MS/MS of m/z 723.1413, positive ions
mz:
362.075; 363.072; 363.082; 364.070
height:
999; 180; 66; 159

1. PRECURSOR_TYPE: [2M+H]+
2. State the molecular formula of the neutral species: C15H15N5O2S2
3. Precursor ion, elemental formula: C30H31N10O4S4+
4. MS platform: Bruker timsTOF Pro 2
5. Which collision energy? 20 eV
6. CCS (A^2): 237.5
